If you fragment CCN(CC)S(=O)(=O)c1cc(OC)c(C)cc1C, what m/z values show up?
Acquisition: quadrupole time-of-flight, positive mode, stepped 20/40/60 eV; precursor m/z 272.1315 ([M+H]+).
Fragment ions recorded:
Faint [below 5%]: 119.050 [C8H7O+] | Moderate [5-30%]: 72.081 [C4H10N+], 77.039 [C6H5+], 79.055, 103.055 [C8H7+], 105.071 [C8H9+], 120.058 [C8H8O+], 199.043 [C9H11O3S+], 272.131 [C13H22NO3S+] | Intense [above 30% of base peak]: 91.055 [C7H7+], 135.081 [C9H11O+]
CCS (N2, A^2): 157.0
